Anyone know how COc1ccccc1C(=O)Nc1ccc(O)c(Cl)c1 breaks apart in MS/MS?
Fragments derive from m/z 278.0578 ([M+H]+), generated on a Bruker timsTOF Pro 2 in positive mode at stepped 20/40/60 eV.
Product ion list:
77.0397 (162) [C6H5+]; 92.0266 (92); 135.0452 (999) [C8H7O2+]; 278.0590 (176) [C14H13ClNO3+]
